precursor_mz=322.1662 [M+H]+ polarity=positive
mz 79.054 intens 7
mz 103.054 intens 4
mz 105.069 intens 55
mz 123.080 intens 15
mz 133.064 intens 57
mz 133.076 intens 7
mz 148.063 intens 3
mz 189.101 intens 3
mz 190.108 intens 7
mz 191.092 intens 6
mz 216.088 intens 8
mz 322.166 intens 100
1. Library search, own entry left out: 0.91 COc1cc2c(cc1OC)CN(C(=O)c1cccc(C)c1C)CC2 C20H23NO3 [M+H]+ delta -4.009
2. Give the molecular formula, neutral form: C18H19N5O
3. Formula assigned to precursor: C18H20N5O+
4. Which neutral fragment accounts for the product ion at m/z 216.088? C8H10
5. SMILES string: Cc1ccc(C)c(C(=O)Nc2cnc(-n3nc(C)cc3C)nc2)c1
6. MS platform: Orbitrap ID-X
7. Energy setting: merged NCE 20/60
